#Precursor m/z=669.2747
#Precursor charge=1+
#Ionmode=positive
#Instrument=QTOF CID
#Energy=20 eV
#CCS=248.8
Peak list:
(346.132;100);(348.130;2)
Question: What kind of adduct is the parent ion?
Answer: [2M+Na]+
Question: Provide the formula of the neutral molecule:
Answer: C19H18FN3O
